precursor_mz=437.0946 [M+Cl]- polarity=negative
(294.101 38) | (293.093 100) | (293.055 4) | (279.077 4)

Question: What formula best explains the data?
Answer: C20H22N2O5S
Question: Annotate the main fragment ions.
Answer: 294.101 C17H14N2O3-; 293.093 C17H13N2O3-; 279.077 C16H11N2O3-
Question: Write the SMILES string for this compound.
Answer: CCCS(=O)(=O)N1CCCc2ccc(NC(=O)c3ccc4c(c3)OCO4)cc21
Question: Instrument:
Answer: Orbitrap ID-X
Question: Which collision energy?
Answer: NCE 60
